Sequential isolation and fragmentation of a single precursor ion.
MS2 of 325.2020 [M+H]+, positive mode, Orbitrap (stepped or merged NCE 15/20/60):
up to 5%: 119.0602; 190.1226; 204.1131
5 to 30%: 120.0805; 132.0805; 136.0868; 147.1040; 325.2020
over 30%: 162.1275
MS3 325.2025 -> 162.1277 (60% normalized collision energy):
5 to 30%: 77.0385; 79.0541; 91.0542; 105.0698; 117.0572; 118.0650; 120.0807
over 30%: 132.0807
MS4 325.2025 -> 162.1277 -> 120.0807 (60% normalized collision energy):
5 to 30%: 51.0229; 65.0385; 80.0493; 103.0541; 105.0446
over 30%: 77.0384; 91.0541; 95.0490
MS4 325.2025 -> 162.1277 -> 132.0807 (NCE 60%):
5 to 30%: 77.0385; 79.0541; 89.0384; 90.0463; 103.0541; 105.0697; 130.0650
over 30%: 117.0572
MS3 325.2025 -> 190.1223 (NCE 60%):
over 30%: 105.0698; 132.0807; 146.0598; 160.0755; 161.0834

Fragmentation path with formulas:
C19H25N4O+ -(C8H9N3O)-> C11H16N+ -(C3H6)-> C8H10N+
C19H25N4O+ -(C8H9N3O)-> C11H16N+ -(C2H6)-> C9H10N+
C19H25N4O+ -(C7H9N3)-> C12H16NO+
What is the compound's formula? C19H24N4O
Identity: 2-(2,4-dimethylanilino)-N'-[(6-methyl-2-pyridinyl)methylene]butanohydrazide
Report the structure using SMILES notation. CCC(Nc1ccc(C)cc1C)C(=O)NN=Cc1cccc(C)n1
